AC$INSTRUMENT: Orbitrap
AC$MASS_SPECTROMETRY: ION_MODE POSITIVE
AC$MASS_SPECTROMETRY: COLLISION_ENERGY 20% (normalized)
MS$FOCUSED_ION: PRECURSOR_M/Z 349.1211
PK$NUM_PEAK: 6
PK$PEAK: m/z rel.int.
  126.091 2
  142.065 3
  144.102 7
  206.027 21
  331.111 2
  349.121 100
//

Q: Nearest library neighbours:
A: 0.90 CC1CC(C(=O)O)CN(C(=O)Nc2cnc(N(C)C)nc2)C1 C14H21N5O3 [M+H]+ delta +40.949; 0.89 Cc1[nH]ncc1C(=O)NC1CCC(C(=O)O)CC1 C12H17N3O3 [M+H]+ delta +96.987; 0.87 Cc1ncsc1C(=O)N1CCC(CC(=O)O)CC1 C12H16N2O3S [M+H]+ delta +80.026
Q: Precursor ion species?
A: [M+H]+
Q: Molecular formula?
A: C17H20N2O4S
Q: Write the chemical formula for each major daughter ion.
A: 206.027 C10H8NO2S+; 144.102 C7H14NO2+; 142.065 C10H8N+
Q: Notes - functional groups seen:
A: carboxylic acid; sulfonamide; benzene ring; pyridine; pyrrolidine
Q: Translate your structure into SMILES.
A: O=S(=O)(c1c(C)ccc2cccnc12)N1CCC(C(=O)O)C1CC
